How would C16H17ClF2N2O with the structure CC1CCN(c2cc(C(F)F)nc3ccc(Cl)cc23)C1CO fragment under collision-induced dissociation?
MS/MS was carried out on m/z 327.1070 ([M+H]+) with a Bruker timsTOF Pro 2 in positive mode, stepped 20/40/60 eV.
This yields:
327.1081	1.00 (C16H18ClF2N2O+)
268.0580	0.06
255.0500	0.04 (C12H10ClF2N2+)
241.0347	0.21 (C11H8ClF2N2+)
240.0387	0.04 (C12H9ClF2N+)
229.0344	0.10 (C10H8ClF2N2+)
227.0319	0.03
221.0281	0.08 (C11H7ClFN2+)
209.0281	0.08 (C10H7ClFN2+)
186.0606	0.03
174.0109	0.03 (C10H5ClN+)
150.0110	0.03
